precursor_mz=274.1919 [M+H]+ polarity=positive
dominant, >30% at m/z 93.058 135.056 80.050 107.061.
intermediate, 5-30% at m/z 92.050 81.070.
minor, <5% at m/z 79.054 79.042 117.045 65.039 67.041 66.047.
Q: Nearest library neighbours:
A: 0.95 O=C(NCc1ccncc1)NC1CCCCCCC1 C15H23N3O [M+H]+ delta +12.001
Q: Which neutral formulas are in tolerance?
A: C16H23N3O (+1.9 ppm), C13H24FN3O2 (-2.3 ppm), C15H28ClNO (-4.8 ppm), C11H23F4N3 (+6.6 ppm), C9H20FN9 (+7.5 ppm); 6 CHNOPSFCl formulas within 10 ppm
Q: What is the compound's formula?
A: C16H23N3O
Q: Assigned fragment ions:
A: 135.056 C7H7N2O+, 93.058 C6H7N+, 80.050 C5H6N+
Q: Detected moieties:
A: urea; pyridine
Q: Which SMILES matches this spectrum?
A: C1(C2CCCCC2)CC1NC(=O)NCc1ccncc1
Q: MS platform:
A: Bruker timsTOF Pro 2
Q: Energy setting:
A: 60 eV
Q: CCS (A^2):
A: 178.2
